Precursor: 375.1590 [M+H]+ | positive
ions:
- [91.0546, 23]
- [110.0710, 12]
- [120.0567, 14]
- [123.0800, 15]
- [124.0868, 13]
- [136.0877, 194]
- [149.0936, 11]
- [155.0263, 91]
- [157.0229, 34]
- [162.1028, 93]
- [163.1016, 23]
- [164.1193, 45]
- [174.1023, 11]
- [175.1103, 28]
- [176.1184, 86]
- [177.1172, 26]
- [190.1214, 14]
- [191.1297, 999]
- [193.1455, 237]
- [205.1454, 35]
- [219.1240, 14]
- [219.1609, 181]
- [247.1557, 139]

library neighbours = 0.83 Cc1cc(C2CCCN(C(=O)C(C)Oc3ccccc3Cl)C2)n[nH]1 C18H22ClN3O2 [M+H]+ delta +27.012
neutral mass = 374.1510
formula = C19H23ClN4O2
name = 2-(2-chlorophenoxy)-1-[3-(5-cyclopropyl-1H-1,2,4-triazol-3-yl)piperidin-1-yl]propan-1-one
smiles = C1C(c2n[nH]c(C3CC3)n2)CCCN1C(=O)C(C)Oc1ccccc1Cl
instrument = Bruker timsTOF Pro 2
collision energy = 40 eV
ccs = 180.5
